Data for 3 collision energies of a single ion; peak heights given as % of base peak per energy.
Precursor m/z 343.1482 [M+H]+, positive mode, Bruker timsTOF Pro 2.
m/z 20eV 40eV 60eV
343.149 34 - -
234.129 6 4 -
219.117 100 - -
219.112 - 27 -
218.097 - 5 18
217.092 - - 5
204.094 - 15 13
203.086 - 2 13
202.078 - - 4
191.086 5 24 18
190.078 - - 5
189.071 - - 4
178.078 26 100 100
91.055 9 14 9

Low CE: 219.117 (C17H15+) most intense. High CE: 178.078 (C14H10+) most intense.
Which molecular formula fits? C19H22N2O2S. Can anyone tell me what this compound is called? dimethyl[({tetracyclo[6.6.2.0^{2,7}.0^{9,14}]hexadeca-2,4,6,9,11,13-hexaen-15-yl}methyl)sulfamoyl]amine. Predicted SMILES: CN(C)S(=O)(=O)NCC1CC2c3ccccc3C1c1ccccc12.
